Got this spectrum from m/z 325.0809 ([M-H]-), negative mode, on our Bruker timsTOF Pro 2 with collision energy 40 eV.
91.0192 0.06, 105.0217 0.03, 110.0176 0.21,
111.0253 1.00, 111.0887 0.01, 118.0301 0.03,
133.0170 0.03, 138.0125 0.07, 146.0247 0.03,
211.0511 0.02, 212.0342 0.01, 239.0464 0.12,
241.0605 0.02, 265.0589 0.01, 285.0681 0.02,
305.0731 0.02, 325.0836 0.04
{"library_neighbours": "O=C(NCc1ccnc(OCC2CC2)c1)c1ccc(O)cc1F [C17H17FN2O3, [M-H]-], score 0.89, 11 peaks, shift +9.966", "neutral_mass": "326.0878", "candidate_formulas": "C15H13F3N2O3 (+1.1 ppm), C10H16F6N2OS (-1.8 ppm), C20H19ClS (-4.4 ppm), C14H21Cl2FO3 (+9.2 ppm); 81 CHNOPSFCl formulas within 10 ppm", "formula": "C15H13F3N2O3", "groups": "amide, phenol, benzene ring, pyridine, aryl fluoride", "smiles": "O=C(NCc1cccc(OCC(F)F)n1)c1ccc(O)cc1F"}
